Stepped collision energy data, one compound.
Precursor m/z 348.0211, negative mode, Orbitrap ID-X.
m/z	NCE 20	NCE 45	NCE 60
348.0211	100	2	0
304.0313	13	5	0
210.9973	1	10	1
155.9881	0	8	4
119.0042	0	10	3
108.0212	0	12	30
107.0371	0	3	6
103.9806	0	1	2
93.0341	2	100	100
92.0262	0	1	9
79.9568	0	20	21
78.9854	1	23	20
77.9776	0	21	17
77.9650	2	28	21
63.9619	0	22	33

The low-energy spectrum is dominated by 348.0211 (C12H14NO7S2-), the high-energy spectrum by 93.0341 (C6H5O-).
adduct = [M-H]-
fragments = 304.0313 C11H14NO5S2-, 108.0212 C6H4O2-, 93.0341 C6H5O-, 79.9568 O3S-, 78.9854 CH3O2S-, 77.9776 CH2O2S-, 77.9650 NO2S-, 63.9619 O2S-
formula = C12H15NO7S2
name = 2-hydroxy-5-[(3-methyl-1,1-dioxo-1lambda6-thiolan-3-yl)sulfamoyl]benzoic acid
smiles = CC1(NS(=O)(=O)c2ccc(O)c(C(=O)O)c2)CCS(=O)(=O)C1
